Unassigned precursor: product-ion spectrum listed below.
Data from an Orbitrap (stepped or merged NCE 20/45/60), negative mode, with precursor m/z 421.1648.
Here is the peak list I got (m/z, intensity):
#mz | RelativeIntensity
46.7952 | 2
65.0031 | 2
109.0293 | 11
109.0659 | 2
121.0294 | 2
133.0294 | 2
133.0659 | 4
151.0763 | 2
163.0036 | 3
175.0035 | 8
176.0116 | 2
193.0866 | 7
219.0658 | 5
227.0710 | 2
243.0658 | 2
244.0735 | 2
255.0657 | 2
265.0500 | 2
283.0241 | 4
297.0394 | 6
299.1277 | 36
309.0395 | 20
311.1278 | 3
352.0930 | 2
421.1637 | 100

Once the [M-H]- adduct is accounted for, M = 421.1648 + 1.0073 = 422.1721 Da.
Got 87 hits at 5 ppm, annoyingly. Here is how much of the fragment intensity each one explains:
C20H27ClN4O4 0.0 ppm, 97%
C23H28F2O3S -1.5 ppm, 97%
C13H27ClN10O2S -1.6 ppm, 98%
C25H26O6 -2.0 ppm, 98%
Tie-break: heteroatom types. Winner C25H26O6 (-2.0 ppm, RDBE 13); runner-up C13H27ClN10O2S needs more element kinds.
Here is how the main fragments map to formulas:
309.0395 C17H9O6-, loss of C8H16
299.1277 C18H19O4-, loss of C7H6O2
297.0394 C16H9O6-, loss of C9H16
283.0241 C15H7O6-, loss of C10H18
109.0293 C6H5O2-, loss of C19H20O4
Observed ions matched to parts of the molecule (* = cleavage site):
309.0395 *Cc1c(-c2ccc(O)cc2O)oc2c(C*)c(O)cc(O)c2c1=O
283.0241 *c1c(-c2ccc(O)cc2O)oc2c(*)c(O)cc(O)c2c1=O
109.0293 *c1ccc(O)cc1O
Biosynthetic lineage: Shikimates and Phenylpropanoids; Flavonoids
Family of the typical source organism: Moraceae
Answer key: Mulberrin (C25H26O6); SMILES CC(C)=CCc1c(-c2ccc(O)cc2O)oc2c(CC=C(C)C)c(O)cc(O)c2c1=O
